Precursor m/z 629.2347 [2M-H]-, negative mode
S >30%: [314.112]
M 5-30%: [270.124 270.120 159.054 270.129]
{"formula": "C16H17N3O4", "fragments": "270.124 C15H16N3O2-", "smiles": "C1CCN(C(=O)c2ccccc2-c2nc(C)no2)CC1C(=O)O", "instrument": "Bruker timsTOF Pro 2", "collision_energy": "40 eV", "ccs": "243.8"}
